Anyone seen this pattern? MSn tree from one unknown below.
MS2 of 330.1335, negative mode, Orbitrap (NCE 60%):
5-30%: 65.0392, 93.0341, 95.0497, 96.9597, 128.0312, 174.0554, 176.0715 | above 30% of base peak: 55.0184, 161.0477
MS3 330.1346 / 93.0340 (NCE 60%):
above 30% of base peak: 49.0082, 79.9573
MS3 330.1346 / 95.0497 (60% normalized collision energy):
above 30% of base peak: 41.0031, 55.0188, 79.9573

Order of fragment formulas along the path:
C18H20NO5-, minus C12H15NO4 gives C6H5O-
C18H20NO5-, minus C12H13NO4 gives C6H7O-
What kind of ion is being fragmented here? [M-H]-. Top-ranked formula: C18H21NO5. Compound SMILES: COc1cc2c(cc1OC)CN(C(C)c1ccc(C(=O)O)o1)CC2.
